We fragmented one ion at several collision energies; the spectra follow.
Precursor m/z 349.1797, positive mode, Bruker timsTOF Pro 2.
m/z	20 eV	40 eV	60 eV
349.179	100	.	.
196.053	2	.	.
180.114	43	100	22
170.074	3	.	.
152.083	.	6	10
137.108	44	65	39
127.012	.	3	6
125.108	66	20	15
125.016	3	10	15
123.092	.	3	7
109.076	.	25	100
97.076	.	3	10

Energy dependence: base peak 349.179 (C18H26ClN4O+) at low CE -> 109.076 (C6H9N2+) at high CE.
What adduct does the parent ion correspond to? [M+H]+
Main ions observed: 180.114 C9H14N3O+, 152.083 C7H10N3O+, 137.108 C8H13N2+, 125.108 C7H13N2+, 125.016 C7H6Cl+, 109.076 C6H9N2+
Molecular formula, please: C18H25ClN4O
Structure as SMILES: CCN(Cc1cccc(Cl)c1)C(=O)NCc1c(C)nn(CC)c1C
